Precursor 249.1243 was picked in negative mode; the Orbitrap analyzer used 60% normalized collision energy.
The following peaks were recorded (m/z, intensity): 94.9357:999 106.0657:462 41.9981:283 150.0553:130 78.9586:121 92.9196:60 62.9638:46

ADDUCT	[M-H]-
FORMULA	C13H18N2O3
PRECURSOR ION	C13H17N2O3-
DIAGNOSTIC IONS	41.9981 = cyanate
SMILES	Cc1ccc(C(=O)O)cc1NC(=O)NC(C)(C)C
